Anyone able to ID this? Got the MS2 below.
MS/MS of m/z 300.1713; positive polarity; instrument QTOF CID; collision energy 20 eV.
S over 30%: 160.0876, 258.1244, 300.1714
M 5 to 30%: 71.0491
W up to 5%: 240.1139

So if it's [M+H]+, the molecule itself is 300.1713 - 1.0073 = 299.1640 Da.
formula_candidates=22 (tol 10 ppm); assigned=C17H21N3O2; error=+2.2 ppm; rdbe=9
Explained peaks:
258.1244 C14H16N3O2+, loss of propene (C3H6)
160.0876 C9H10N3+, loss of C8H12O2
71.0491 C4H7O+, loss of C13H15N3O
Everything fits CC(C)n1nc(-c2ccccc2)cc1NC(=O)C1CCCO1, a C17H21N3O2 molecule.
